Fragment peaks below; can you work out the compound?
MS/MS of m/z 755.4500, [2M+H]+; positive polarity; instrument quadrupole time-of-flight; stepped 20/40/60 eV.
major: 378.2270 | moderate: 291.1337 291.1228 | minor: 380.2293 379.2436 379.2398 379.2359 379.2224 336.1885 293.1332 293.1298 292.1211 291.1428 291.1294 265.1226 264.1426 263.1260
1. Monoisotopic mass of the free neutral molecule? 377.2216
2. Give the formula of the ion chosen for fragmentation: C44H55N10O2+
3. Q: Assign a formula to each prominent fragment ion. 378.2270 C22H28N5O+; 291.1228 C17H15N4O+
4. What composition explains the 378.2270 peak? C22H28N5O+
5. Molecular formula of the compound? C22H27N5O
6. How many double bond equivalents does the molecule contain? 12
7. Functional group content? amide, tertiary amine, benzene ring
8. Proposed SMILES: [nH]1nc(-c2cccc(NC(=O)c3ccc(CN(CC)C(C)C)cc3)c2)nc1C
